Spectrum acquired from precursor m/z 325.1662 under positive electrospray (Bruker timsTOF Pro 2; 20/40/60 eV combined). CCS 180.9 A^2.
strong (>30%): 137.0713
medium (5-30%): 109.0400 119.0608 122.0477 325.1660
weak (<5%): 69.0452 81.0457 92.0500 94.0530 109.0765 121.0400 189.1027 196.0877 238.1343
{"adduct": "[M+H]+", "formula": "C18H20N4O2", "smiles": "CC(C)c1[nH]ncc1C(=O)N1CCOC(c2cccc(C#N)c2)C1"}
